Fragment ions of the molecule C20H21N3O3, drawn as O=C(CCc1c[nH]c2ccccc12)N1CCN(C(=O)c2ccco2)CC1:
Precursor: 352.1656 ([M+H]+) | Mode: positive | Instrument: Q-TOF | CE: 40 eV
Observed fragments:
+++ (> 30 %): m/z 130.0658 / 138.0556
++ (5–30 %): m/z 95.0129 / 164.0714 / 181.0977
+ (≤ 5 %): m/z 172.0760
